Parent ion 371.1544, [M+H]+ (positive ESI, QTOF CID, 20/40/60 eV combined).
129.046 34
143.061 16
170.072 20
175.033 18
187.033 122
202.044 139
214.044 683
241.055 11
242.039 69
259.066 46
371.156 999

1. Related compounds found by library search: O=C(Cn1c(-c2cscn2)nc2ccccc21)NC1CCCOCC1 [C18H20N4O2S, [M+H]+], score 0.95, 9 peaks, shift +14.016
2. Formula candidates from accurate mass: C10H22F4N4O6 (-1.1 ppm), C19H22N4O2S (+2.1 ppm), C11H18N10O5 (+2.6 ppm), C13H25Cl2FN6O (+5.5 ppm); 91 CHNOPSFCl formulas within 10 ppm
3. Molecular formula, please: C19H22N4O2S
4. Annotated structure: CC(NC(=O)Cn1c(-c2cscn2)nc2ccccc21)C1CCOCC1
